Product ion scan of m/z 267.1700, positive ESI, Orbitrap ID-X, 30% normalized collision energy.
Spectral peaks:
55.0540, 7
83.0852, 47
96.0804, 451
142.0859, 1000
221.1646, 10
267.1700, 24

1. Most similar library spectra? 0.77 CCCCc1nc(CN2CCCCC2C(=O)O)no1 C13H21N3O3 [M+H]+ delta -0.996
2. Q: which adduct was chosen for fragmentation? [M+H]+
3. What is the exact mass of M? 266.1630
4. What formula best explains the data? C14H22N2O3
5. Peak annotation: 142.0859 C7H12NO2+; 96.0804 C6H10N+; 83.0852 C6H11+
6. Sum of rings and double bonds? 5
7. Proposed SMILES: O=C(O)C1C2CCC(C2)N1C(=O)NC1CCCCC1
